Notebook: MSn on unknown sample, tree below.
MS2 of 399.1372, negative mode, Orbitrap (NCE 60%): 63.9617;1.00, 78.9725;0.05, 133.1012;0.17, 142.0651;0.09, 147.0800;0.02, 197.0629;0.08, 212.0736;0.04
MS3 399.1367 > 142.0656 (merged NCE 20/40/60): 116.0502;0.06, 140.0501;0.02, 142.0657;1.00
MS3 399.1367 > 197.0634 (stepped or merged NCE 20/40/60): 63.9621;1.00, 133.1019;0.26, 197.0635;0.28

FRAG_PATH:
C21H23N2O4S- -(C11H15NO4S)-> C10H8N-
C21H23N2O4S- -(C11H10N2O2)-> C10H13O2S-
{"adduct": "[M-H]-", "formula": "C21H24N2O4S", "smiles": "Cc1cc(C)c(C)c(S(=O)(=O)NC(Cc2c[nH]c3ccccc23)C(=O)O)c1C"}
